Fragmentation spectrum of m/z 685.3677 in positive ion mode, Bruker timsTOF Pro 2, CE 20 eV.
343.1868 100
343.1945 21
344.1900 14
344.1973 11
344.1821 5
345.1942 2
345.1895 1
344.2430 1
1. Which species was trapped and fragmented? [2M+H]+
2. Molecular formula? C17H22N6O2
3. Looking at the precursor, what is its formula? C34H45N12O4+
